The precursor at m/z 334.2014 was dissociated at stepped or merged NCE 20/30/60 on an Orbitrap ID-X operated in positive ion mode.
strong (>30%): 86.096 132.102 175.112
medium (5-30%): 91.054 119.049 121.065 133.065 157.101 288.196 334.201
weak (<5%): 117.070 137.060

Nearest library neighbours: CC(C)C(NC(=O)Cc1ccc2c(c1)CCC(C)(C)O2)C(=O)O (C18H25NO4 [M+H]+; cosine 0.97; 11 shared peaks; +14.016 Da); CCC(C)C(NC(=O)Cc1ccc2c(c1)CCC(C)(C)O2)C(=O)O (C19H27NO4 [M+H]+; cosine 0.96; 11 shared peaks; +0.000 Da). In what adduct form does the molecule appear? [M+H]+. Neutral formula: C19H27NO4. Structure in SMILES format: CC(C)CC(NC(=O)Cc1ccc2c(c1)CCC(C)(C)O2)C(=O)O.
